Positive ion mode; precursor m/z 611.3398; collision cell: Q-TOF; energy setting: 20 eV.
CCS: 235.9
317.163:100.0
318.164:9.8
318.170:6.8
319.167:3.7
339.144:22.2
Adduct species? [2M+Na]+. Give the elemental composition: C16H23FN2O2.
